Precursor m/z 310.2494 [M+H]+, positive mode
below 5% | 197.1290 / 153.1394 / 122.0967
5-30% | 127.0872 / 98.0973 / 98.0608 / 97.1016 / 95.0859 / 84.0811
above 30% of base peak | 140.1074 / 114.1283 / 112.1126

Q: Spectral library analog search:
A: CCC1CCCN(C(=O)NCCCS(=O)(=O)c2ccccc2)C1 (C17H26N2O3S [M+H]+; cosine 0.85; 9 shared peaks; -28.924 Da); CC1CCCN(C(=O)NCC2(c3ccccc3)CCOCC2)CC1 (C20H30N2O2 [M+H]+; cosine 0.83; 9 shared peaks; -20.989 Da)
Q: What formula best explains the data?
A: C17H31N3O2
Q: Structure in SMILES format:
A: C1CCCCN(C(=O)NC2CCN(C(=O)C(C)C)CC2)CC1
Q: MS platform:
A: Bruker timsTOF Pro 2
Q: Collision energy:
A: 40 eV
Q: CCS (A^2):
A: 174.8
